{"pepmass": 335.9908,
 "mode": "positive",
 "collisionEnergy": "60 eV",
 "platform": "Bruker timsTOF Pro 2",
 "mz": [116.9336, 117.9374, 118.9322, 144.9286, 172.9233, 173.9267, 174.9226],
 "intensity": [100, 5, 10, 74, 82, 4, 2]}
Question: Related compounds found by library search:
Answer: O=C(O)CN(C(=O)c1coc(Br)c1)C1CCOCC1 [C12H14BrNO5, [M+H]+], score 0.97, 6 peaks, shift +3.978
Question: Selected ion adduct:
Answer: [M+H]+
Question: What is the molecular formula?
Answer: C11H14BrNO4S
Question: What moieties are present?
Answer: amide; sulfone; furan; aryl bromide
Question: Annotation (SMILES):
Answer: CC1CCN(C(=O)c2coc(Br)c2)CCS1(=O)=O
